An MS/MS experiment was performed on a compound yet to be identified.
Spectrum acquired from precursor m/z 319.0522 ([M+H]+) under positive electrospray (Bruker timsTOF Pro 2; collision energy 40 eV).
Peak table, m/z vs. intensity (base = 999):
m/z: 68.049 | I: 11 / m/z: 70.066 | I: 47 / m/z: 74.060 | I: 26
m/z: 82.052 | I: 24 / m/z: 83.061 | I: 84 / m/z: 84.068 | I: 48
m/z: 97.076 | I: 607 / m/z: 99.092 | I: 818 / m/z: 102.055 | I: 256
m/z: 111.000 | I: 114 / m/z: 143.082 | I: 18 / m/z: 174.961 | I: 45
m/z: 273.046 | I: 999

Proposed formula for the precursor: C12H16ClN2O4S+. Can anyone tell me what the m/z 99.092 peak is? C5H11N2+. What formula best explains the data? C12H15ClN2O4S. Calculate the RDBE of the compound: 6. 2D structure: O=C(O)CN1CCN(S(=O)(=O)c2ccc(Cl)cc2)CC1.
